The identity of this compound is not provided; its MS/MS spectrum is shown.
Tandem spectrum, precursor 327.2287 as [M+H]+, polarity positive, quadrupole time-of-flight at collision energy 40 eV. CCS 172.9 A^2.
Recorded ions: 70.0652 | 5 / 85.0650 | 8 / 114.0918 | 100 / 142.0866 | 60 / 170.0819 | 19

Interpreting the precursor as [M+H]+ gives M = 327.2287 - 1.0073, i.e. 326.2214 Da.
Neutral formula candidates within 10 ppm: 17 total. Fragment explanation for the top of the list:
C18H26N6 -1.4 ppm, 69%
C17H30N2O4 +2.7 ppm, 100%
C15H27FN6O -4.9 ppm, 100%
Fragment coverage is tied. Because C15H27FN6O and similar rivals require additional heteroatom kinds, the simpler C17H30N2O4 is chosen (+2.7 ppm; RDBE 4).
Top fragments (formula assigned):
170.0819 C8H12NO3+, loss of C9H19NO
142.0866 C7H12NO2+, loss of C10H19NO2
114.0918 C6H12NO+, loss of C11H19NO3
85.0650 C5H9O+, loss of C12H22N2O3
70.0652 C4H8N+, loss of C13H23NO4
The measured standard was 2-(3-hydroxy-2-oxoazepan-1-yl)-N-[2-(4-methoxycyclohexyl)ethyl]acetamide (C17H30N2O4), SMILES COC1CCC(CCNC(=O)CN2CCCCC(O)C2=O)CC1.
